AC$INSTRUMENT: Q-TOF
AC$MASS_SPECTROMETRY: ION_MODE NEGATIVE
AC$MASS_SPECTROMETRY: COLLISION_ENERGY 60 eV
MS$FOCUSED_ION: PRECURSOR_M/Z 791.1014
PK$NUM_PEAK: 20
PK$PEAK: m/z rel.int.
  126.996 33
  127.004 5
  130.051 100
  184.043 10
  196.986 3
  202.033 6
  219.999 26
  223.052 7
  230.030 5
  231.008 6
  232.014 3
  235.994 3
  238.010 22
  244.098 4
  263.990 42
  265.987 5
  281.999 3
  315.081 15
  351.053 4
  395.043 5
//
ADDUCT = [2M-H]-
FORMULA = C17H17ClN2O5S
SMILES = O=C(O)C1COCCN1C(=O)Cc1csc(COc2ccc(Cl)cc2)n1
NAME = 4-(2-{2-[(4-chlorophenoxy)methyl]-1,3-thiazol-4-yl}acetyl)morpholine-3-carboxylic acid
